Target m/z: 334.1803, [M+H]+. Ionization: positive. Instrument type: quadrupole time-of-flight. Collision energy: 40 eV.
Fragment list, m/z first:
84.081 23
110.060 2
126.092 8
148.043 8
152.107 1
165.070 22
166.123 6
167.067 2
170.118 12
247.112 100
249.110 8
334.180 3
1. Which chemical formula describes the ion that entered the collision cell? C14H28N3O4S+
2. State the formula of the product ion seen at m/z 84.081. C5H10N+
3. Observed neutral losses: C4H9NO (morpholine) to 247.112
4. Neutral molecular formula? C14H27N3O4S
5. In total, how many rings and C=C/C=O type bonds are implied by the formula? 3
6. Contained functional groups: amide; tertiary amine; sulfonamide; piperidine; morpholine
7. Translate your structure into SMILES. NS(=O)(=O)C1CCCN(C(=O)CCCCN2CCOCC2)C1
